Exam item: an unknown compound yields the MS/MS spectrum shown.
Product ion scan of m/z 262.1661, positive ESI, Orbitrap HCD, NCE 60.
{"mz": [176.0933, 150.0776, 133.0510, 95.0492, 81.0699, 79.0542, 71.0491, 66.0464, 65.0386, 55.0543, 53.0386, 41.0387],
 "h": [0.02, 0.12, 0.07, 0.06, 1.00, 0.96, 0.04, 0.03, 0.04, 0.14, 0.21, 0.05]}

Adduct [M+H]+ -> M = 262.1661 - 1.0073 = 261.1588 Da
For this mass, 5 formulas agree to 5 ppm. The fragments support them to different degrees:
C13H19N5O -0.5 ppm, 100%
C13H27NS2 +1.3 ppm, 52%
C8H19F4N5 +4.5 ppm, 1%
C12H23NO5 +4.6 ppm, 54%
C10H20FN5O2 -4.9 ppm, 92%
Consensus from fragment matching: C13H19N5O (-0.5 ppm error, RDBE 7).
Top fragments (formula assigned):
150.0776 C6H8N5+, loss of C7H12O
133.0510 C6H5N4+, loss of C7H15NO
95.0492 C6H7O+, loss of C7H13N5
81.0699 C6H9+, loss of C7H11N5O
79.0542 C6H7+, loss of C7H13N5O
65.0386 C5H5+, loss of C8H15N5O
55.0543 C4H7+, loss of C9H13N5O
53.0386 C4H5+, loss of C9H15N5O
41.0387 C3H5+, loss of C10H15N5O
Identification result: N-(3-methoxy-2,2-dimethylcyclobutyl)-1-methyl-1H-pyrazolo[3,4-d]pyrimidin-4-amine (C13H19N5O) with SMILES COC1CC(Nc2ncnc3c2cnn3C)C1(C)C.
